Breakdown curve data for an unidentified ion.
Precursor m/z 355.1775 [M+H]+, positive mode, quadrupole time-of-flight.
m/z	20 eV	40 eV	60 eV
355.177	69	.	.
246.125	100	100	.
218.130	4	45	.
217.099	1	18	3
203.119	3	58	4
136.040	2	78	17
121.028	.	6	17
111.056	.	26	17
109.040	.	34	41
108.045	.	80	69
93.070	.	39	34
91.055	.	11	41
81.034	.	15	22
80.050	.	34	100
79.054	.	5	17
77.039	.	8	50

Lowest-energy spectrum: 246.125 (C13H16N3O2+) on top. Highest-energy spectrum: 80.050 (C5H6N+) on top.
formula	C19H22N4O3
smiles	O=C(c1ocnc1C1CC1)N1CC2CCCC2(c2nnc(C3CC3)o2)C1
